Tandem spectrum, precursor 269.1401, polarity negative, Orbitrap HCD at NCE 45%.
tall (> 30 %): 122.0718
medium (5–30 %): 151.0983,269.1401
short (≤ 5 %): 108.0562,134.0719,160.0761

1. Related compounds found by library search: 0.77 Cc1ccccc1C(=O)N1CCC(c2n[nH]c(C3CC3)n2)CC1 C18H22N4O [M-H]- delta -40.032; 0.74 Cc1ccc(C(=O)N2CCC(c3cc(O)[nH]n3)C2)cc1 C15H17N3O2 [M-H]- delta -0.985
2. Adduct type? [M-H]-
3. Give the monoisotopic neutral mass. 270.1481
4. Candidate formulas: C15H26S2 (-0.8 ppm), C15H18N4O (-2.5 ppm), C8H15FN10 (+3.2 ppm); 9 CHNOPSFCl formulas within 5 ppm
5. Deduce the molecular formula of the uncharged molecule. C15H18N4O
6. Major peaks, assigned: 151.0983 C7H11N4-; 134.0719 C7H8N3-; 122.0718 C6H8N3-
7. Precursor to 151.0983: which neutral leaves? C8H6O
8. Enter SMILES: Cc1nc(C2CCN(C(=O)c3ccccc3C)C2)n[nH]1
